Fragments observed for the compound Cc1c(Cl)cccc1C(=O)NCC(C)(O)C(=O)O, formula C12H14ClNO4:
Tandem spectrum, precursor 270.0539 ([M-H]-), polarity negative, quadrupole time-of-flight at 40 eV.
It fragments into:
large (30-100%):
98.0250 / 224.0489
medium (5-30%):
70.0298 / 125.0161 / 168.0221
small (0-5%):
84.0067 / 87.0095 / 182.0406 / 197.0383 / 208.0144 / 225.0315 / 252.0430
Collision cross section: 162.2
